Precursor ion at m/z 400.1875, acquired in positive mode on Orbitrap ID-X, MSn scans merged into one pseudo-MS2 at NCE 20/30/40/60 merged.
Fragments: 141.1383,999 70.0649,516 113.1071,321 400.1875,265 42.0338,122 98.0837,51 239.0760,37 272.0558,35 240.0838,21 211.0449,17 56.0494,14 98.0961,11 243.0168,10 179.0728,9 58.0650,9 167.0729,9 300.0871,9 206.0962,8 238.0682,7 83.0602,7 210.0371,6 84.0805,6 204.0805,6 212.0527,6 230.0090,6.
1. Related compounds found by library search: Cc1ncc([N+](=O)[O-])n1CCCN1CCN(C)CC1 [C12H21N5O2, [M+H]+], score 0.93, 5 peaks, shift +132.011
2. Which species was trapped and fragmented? [M+H]+
3. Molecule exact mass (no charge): 399.1803
4. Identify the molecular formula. C22H29N3S2
5. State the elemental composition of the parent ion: C22H30N3S2+
6. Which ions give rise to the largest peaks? 272.0558 C15H14NS2+; 239.0760 C15H13NS+; 141.1383 C8H17N2+; 113.1071 C6H13N2+; 98.0837 C5H10N2+; 70.0649 C4H8N+; 42.0338 C2H4N+
7. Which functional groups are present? tertiary amine; aniline nitrogen; thioether; benzene ring; piperazine
8. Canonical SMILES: CCSc1ccc2c(c1)N(CCCN1CCN(C)CC1)c1ccccc1S2
9. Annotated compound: thiethylperazine
